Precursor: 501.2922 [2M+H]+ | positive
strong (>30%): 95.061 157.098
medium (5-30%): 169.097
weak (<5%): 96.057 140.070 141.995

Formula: C12H18N4O2
Smiles: O=C(NCc1c[nH]nc1C)C1(C)CCCNC1=O
Name: 3-methyl-N-[(3-methyl-1H-pyrazol-4-yl)methyl]-2-oxopiperidine-3-carboxamide
Instrument: Bruker timsTOF Pro 2
Collision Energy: 40 eV
Ccs: 217.4
